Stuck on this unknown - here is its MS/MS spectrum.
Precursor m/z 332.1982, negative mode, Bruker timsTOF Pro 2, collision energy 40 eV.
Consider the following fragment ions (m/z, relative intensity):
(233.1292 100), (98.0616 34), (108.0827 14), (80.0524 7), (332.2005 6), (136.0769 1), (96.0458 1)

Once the [M-H]- adduct is accounted for, M = 332.1982 + 1.0073 = 333.2055 Da.
Considering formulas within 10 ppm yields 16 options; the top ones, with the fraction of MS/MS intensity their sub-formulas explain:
C18H27N3O3 +0.7 ppm, 100%
C11H27N9OS -1.4 ppm, 100%
C13H28ClN7O +3.3 ppm, 100%
C12H28N7O2P +3.8 ppm, 100%
C14H23N9O +8.8 ppm, 100%
Both C18H27N3O3 and C14H23N9O annotate the same product ions, yet the formula is C18H27N3O3 (+0.7 ppm, RDBE 7).
Which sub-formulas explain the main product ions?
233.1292 C13H17N2O2-, loss of C5H9NO
108.0827 C7H10N-, loss of C11H16N2O3
98.0616 C5H8NO-, loss of C13H18N2O2
80.0524 C5H6N-, loss of C13H20N2O3
Fragmentation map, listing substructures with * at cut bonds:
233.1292 *C1(O)CCCN(C(=O)c2cc[nH]c2C(C)C)C1
108.0827 *c1cc[nH]c1C(C)C
98.0616 *C(=O)N1CCCC1
Thus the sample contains 1-[2-(propan-2-yl)-1H-pyrrole-3-carbonyl]-3-(pyrrolidine-1-carbonyl)piperidin-3-ol (C18H27N3O3), drawn as CC(C)c1[nH]ccc1C(=O)N1CCCC(O)(C(=O)N2CCCC2)C1.
